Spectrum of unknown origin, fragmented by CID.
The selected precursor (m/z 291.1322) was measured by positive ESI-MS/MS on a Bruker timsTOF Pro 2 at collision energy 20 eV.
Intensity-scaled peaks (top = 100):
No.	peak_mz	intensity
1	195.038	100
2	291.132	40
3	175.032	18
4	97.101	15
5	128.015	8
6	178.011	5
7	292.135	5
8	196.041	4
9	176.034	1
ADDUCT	[M+H]+
PRECURSOR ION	C13H18F3N2O2+
FRAGMENTS	195.038 C6H6F3N2O2+, 178.011 C6H3F3NO2+, 175.032 C6H5F2N2O2+, 97.101 C7H13+
FORMULA	C13H17F3N2O2
GROUPS	amide, trifluoromethyl
SMILES	Cc1noc(C(F)(F)F)c1C(=O)NC1CCC(C)CC1
